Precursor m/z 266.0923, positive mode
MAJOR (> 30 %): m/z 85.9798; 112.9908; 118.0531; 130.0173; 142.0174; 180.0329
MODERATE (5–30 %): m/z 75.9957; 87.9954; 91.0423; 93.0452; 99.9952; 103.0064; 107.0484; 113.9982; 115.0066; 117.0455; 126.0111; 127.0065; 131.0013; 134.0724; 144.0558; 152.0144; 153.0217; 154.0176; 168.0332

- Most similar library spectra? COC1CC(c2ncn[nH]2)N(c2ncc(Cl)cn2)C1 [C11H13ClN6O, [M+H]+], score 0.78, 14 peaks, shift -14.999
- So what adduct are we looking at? [M+H]+
- Calc. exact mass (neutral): 265.0843
- Possible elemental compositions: C10H12ClN7 (+2.8 ppm), C10H11F4N3O (+4.5 ppm), C7H15F4N3OS (-8.2 ppm), C11H7N9 (+9.7 ppm); 24 CHNOPSFCl formulas within 10 ppm
- what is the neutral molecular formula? C10H12ClN7
- In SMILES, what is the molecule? n1cc(Cl)cnc1N1CC(N)C(n2ccnn2)C1
- MS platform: Bruker timsTOF Pro 2
- CE: 60 eV
- CCS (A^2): 161.5
